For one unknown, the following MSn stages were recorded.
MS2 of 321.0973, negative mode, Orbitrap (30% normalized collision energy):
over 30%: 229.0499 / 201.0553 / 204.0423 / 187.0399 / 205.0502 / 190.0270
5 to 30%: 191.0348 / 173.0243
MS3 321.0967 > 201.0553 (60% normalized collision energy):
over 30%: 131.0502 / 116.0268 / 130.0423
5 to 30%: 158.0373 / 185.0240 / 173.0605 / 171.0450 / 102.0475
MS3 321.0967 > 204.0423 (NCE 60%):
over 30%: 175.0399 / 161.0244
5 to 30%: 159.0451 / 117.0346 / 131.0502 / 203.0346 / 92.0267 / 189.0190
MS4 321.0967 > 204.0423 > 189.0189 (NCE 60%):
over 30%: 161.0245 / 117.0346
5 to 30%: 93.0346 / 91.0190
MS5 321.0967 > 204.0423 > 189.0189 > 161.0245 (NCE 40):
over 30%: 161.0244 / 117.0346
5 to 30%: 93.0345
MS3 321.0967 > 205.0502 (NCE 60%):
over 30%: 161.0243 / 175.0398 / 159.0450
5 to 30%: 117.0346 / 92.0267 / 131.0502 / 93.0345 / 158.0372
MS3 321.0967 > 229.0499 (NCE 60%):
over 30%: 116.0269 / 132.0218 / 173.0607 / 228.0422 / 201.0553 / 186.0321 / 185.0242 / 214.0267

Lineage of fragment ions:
C16H17O7- -(C4H8O4)-> C12H9O3-
C16H17O7- -(C5H9O3)-> C11H8O4- -(CH3)-> C10H5O4- -(CO)-> C9H5O3-
C16H17O7- -(C5H8O3)-> C11H9O4-
C16H17O7- -(C3H8O3)-> C13H9O4-
Which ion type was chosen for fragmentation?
[M-H]-
Top-ranked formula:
C16H18O7
Natural-product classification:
Polyketides > Naphthalenes > Naphthoquinones
Resolved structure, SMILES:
CC1OC(CCO)CC2(O)C(=O)c3cccc(O)c3C(=O)C12O
Taxa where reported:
Streptomyces hebeiensis
